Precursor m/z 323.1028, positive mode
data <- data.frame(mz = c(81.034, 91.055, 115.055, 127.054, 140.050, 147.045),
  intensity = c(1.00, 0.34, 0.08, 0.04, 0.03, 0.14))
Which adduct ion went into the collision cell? [M+H]+. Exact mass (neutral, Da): 322.0954. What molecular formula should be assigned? C18H14N2O4. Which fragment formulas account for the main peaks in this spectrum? 127.054 C10H7+, 91.055 C7H7+, 81.034 C5H5O+. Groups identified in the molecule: amide, nitrile, benzene ring, furan. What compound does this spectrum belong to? 3-[(3-cyanophenoxy)methyl]-N-[(furan-2-yl)methyl]furan-2-carboxamide. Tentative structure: N#Cc1cccc(OCc2ccoc2C(=O)NCc2ccco2)c1. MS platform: Bruker timsTOF Pro 2. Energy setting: 60 eV. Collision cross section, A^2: 180.7.
